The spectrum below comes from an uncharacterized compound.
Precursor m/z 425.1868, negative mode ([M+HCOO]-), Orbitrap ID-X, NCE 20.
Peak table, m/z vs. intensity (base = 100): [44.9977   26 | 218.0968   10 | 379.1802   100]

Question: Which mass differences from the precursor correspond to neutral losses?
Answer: CH2O2 (formic acid from the adduct) to 379.1802
Question: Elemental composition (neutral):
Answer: C26H24N2O
Question: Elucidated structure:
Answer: CCC(NC(=O)c1c(C)c(-c2ccccc2)nc2ccccc12)c1ccccc1
